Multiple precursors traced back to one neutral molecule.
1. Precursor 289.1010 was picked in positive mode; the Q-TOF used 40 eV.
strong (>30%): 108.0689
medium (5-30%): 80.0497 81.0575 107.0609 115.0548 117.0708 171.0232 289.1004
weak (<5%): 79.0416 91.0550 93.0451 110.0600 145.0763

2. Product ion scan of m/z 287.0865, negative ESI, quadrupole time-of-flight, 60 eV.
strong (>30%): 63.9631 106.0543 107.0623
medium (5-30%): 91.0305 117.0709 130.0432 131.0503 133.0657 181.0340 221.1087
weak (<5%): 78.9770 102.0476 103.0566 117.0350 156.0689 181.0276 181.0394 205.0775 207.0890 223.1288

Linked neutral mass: 288.0937 from 289.1010 as [M+H]+, 288.0938 from 287.0865 as [M-H]-
- Determine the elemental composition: C15H16N2O2S
- Interpreted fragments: from the [M+H]+ precursor, 117.0708 C9H9+; 115.0548 C9H7+; 108.0689 C6H8N2+; 107.0609 C6H7N2+; 80.0497 C5H6N+
- Annotation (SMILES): Cc1cnccc1NS(=O)(=O)c1ccc2c(c1)CCC2
